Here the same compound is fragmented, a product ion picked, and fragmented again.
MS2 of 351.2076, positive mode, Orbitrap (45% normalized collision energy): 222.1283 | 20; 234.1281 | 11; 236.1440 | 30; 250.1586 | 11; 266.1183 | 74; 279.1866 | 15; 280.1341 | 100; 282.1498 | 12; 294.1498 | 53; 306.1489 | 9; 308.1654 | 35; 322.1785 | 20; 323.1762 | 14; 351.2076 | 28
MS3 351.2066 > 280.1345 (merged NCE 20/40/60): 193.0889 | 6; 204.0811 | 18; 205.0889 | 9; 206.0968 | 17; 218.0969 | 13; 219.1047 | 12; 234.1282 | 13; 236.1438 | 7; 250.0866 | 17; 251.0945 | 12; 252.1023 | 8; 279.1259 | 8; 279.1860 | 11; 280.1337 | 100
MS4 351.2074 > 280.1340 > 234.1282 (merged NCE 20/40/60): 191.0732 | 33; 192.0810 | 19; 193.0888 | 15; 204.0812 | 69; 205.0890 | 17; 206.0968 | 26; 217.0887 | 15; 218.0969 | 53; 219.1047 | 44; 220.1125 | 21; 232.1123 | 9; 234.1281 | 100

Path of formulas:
C22H27N2O2+ -(C4H9N)-> C18H18NO2+ -(CH2O2)-> C17H16N+
{"adduct": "[M+H]+", "formula": "C22H26N2O2", "smiles": "CCOC(=O)C1=CC2(CC)CCCN3CCc4c(n1c1ccccc41)C32", "name": "vinpocetine"}
